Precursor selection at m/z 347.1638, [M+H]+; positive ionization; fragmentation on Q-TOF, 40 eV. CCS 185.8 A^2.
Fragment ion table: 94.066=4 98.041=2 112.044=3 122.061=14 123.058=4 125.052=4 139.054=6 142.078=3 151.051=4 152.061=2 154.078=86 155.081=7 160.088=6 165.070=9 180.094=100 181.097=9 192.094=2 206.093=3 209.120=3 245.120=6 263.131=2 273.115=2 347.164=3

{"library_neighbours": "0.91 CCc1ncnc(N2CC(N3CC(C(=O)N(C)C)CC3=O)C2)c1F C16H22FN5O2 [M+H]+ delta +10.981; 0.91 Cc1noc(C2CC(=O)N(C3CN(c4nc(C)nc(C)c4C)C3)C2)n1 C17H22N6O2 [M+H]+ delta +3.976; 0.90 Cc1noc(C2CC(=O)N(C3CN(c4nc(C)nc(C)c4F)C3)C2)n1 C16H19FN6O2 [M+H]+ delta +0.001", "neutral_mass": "346.1554", "formula": "C16H19FN6O2", "fragments": "245.120 C13H14FN4+, 206.093 C10H12N3O2+, 180.094 C9H11FN3+, 154.078 C7H9FN3+, 151.051 C7H7N2O2+, 142.078 C6H9FN3+, 125.052 C6H6FN2+, 122.061 C7H8NO+", "groups": "lactam; pyrimidine; aryl fluoride", "smiles": "CCc1ncnc(N2CC(N3CC(c4nc(C)no4)CC3=O)C2)c1F"}
